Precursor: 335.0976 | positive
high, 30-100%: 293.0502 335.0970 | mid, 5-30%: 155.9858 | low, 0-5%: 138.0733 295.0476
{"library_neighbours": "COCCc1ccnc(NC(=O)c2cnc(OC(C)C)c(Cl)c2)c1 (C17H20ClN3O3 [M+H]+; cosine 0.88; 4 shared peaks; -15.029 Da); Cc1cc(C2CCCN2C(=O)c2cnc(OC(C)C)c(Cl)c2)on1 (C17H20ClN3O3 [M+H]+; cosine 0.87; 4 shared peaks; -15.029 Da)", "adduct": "[M+H]+", "candidate_formulas": "C13H18O10 (+1.0 ppm), C14H17ClF2N2O3 (+2.2 ppm), C13H14F4N4S (+8.4 ppm); 90 CHNOPSFCl formulas within 10 ppm", "formula": "C14H17ClF2N2O3", "smiles": "c1(OC(C)C)ncc(C(=O)N2CCC(O)(C(F)F)C2)cc1Cl", "instrument": "Bruker timsTOF Pro 2", "collision_energy": "20 eV", "ccs": "179.0"}
